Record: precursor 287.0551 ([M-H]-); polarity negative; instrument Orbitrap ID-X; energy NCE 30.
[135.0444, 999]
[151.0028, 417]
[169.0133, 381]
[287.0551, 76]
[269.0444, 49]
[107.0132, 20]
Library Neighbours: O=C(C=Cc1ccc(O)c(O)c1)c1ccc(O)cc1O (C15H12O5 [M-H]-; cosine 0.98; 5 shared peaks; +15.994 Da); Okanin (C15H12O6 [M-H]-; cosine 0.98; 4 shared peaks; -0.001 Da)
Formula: C15H12O6
Np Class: Shikimates and Phenylpropanoids > Flavonoids > Flavanones
Smiles: O1c2c(ccc(O)c2O)C(=O)CC1c1ccc(O)c(O)c1
Name: Isookanin
Reported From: Acacia papyrocarpa, Acacia melanoxylon, Acacia confusa
